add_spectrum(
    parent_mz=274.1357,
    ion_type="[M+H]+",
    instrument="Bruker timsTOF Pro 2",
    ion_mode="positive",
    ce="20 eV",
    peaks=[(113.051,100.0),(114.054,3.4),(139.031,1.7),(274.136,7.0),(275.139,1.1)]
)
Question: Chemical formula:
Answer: C15H16FN3O
Question: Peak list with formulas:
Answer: 113.051 C5H6FN2+
Question: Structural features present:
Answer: urea, benzene ring, pyridine, aryl fluoride
Question: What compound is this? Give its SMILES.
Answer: O=C(NCCCc1ccccc1)Nc1ccncc1F
Question: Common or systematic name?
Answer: 3-(3-fluoropyridin-4-yl)-1-(3-phenylpropyl)urea
